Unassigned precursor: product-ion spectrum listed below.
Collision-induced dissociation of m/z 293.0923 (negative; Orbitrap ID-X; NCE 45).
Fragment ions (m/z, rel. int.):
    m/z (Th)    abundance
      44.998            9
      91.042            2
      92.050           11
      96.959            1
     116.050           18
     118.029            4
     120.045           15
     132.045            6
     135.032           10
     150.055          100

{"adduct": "[M-H]-", "neutral_mass": "294.1004", "precursor_ion": "C17H13N2O3-", "formula": "C17H14N2O3", "class": "Benzene and substituted derivatives", "name": "Cephalandole B", "smiles": "COC(=O)c1ccccc1NC(=O)c1c[nH]c2ccccc12"}
